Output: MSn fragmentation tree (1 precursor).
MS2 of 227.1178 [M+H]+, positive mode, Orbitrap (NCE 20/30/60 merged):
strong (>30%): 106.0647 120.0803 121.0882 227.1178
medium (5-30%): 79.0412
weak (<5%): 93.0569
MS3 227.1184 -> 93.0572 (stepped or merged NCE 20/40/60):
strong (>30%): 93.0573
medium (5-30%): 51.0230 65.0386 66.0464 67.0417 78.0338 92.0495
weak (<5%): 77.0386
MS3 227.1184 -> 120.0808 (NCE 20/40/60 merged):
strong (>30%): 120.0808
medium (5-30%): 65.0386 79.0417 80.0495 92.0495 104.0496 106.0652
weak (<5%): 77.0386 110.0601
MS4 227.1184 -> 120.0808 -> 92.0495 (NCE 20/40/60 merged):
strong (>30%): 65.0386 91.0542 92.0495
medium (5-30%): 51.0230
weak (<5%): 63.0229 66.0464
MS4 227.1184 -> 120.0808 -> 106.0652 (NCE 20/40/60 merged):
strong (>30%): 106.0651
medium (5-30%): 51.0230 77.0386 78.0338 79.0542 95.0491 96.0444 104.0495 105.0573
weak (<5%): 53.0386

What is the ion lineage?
C14H15N2O+ -(C6H5NO)-> C8H10N+ -(C2H4)-> C6H6N+
C14H15N2O+ -(C6H5NO)-> C8H10N+ -(CH2)-> C7H8N+
1. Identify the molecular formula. C14H14N2O
2. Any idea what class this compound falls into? Carbonyl compounds
3. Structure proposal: c1cncc(C(C)(C)C(=O)c2cccnc2)c1
4. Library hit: metyrapone
